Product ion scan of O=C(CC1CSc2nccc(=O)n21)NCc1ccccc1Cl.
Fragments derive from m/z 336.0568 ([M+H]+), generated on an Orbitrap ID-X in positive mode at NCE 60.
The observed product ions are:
208.053 5 C11H11ClNO+
195.022 3 C8H7N2O2S+
167.027 15 C7H7N2OS+
129.012 3 C4H5N2OS+
125.015 100 C7H6Cl+
108.044 30
68.013 3 C3H2NO+
67.018 3 C4H3O+
